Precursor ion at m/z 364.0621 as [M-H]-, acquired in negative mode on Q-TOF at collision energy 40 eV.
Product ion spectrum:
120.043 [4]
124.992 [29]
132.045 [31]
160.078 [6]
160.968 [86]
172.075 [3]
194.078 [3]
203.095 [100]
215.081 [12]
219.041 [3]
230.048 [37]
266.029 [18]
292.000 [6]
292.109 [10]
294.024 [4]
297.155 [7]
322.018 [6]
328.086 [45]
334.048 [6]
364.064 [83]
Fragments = 328.086 C17H15ClN3O2-; 292.109 C17H14N3O2-; 160.968 C5H3Cl2N2-; 132.045 C8H6NO-; 124.992 C5H2ClN2-
Formula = C17H17Cl2N3O2
Rdbe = 10
Groups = amide; benzene ring; pyridine; aryl chloride
Smiles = C(=O)(Nc1cccc(CNc2ncc(Cl)cc2Cl)c1)C1CCCO1
